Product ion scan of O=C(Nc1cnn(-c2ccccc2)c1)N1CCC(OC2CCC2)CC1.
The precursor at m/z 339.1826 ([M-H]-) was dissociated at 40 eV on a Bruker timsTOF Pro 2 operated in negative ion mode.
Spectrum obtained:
- S, above 30% of base peak: 157.041
- M, 5-30%: 184.052; 130.052; 129.046
Ion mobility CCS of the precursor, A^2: 197.2
